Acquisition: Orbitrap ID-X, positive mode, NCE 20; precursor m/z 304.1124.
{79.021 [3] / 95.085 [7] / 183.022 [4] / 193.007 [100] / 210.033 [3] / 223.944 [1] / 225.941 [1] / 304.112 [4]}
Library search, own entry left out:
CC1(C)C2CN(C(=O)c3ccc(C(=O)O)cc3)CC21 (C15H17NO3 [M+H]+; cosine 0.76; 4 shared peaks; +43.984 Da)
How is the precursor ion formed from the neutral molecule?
[M+H-H2O]+
Write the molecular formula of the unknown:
C15H19N3O3S
What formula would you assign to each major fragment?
193.007 C8H5N2O2S+, 95.085 C7H11+
Top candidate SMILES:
O=C(Cn1cnc2sccc2c1=O)NCC1(O)CCCCC1
